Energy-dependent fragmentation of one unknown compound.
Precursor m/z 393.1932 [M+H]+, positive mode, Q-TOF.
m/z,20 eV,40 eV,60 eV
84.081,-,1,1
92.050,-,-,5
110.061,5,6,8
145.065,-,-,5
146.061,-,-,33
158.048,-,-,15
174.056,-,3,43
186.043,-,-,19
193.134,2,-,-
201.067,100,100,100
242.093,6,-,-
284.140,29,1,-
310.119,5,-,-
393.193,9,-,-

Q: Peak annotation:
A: 284.140 C16H18N3O2+, 201.067 C11H9N2O2+, 186.043 C10H6N2O2+, 174.056 C10H8NO2+, 158.048 C9H6N2O+, 146.061 C9H8NO+
Q: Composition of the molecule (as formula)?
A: C22H24N4O3
Q: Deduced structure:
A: C1CC(Oc2ccc(C)cn2)CCN1C(=O)c1c[nH]nc1-c1ccc(OC)cc1
